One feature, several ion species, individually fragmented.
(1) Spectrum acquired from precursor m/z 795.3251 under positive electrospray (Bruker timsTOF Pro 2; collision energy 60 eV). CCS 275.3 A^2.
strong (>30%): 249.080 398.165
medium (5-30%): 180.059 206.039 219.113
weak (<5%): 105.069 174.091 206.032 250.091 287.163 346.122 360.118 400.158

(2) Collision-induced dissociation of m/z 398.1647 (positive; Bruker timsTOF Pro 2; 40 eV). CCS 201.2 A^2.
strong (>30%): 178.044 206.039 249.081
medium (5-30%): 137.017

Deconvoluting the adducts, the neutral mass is 397.1589 from 795.3251 as [2M+H]+, 397.1574 from 398.1647 as [M+H]+.
formula	C20H23N5O2S
fragments	from the [2M+H]+ precursor, 398.165 C20H24N5O2S+; 206.039 C9H8N3OS+; 174.091 C11H12NO+
smiles	COc1ccccc1C1CNCCN1C(=O)c1sc(-c2cnn(C)c2)nc1C
